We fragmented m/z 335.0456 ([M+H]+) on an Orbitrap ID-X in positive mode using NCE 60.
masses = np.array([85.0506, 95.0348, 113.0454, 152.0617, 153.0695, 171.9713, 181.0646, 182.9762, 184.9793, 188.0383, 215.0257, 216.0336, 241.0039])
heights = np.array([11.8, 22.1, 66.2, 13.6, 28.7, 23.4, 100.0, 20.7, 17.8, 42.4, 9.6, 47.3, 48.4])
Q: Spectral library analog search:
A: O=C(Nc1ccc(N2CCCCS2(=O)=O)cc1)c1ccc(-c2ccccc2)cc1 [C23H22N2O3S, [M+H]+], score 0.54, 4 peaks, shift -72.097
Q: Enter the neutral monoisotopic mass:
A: 334.0388
Q: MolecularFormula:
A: C15H12Cl2N4O
Q: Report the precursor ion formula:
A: C15H13Cl2N4O+
Q: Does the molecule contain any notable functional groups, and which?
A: benzene ring, furan, aryl chloride
Q: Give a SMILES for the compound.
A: Clc1ccc(C2CC(c3ccco3)n3ncnc3N2)cc1Cl
Q: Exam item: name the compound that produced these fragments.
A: 5-(3,4-dichlorophenyl)-7-(2-furyl)-4,5,6,7-tetrahydro[1,2,4]triazolo[1,5-a]pyrimidine
